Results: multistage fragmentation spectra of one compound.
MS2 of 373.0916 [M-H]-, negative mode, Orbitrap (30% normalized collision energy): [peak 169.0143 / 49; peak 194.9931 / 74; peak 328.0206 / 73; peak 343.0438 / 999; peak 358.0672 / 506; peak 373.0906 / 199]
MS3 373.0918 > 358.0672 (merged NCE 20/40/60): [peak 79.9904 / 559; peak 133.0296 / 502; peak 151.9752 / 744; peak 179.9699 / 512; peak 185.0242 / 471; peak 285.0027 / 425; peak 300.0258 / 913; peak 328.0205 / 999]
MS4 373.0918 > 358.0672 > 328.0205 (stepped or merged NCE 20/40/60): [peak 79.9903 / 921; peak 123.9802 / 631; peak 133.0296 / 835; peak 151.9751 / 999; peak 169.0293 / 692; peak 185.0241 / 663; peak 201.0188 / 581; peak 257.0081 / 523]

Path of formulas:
C19H17O8- -(CH3)-> C18H14O8- -(C2H6)-> C16H8O8-
1. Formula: C19H18O8
2. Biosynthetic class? Shikimates and Phenylpropanoids / Flavonoids
3. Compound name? Skullcapflavone II
4. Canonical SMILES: COc1cccc(O)c1-c1cc(=O)c2c(O)c(OC)c(OC)c(OC)c2o1
5. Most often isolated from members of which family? Lamiaceae
